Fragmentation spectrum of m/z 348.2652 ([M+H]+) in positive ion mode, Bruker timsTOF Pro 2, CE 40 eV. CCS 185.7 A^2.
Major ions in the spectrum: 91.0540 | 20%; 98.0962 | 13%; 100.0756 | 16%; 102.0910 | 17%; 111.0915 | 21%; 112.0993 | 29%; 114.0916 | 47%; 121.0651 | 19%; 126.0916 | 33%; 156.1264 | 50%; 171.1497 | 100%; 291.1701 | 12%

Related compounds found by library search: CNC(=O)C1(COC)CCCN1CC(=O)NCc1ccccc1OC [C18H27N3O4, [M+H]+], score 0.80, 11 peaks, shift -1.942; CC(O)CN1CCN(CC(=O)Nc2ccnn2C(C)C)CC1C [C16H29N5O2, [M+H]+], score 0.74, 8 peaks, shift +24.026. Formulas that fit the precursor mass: C17H34FN3O3 (-1.4 ppm), C20H33N3O2 (+1.9 ppm), C17H37N3O2S (-7.8 ppm); 12 CHNOPSFCl formulas within 10 ppm. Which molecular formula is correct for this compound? C20H33N3O2. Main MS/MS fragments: 171.1497 C9H19N2O+; 156.1264 C8H16N2O+; 114.0916 C6H12NO+. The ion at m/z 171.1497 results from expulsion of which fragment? C11H15NO. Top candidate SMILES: CCC(CNC(=O)CN1CCN(CC(C)O)C(C)C1)c1ccccc1.
